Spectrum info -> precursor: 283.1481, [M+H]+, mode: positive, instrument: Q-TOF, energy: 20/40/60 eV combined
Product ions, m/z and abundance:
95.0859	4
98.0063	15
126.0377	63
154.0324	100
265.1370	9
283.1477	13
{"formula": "C14H22N2O2S", "name": "N-[(2-hydroxycyclohexyl)methyl]-4-(1,3-thiazol-2-yl)butanamide", "smiles": "O=C(CCCc1nccs1)NCC1CCCCC1O"}
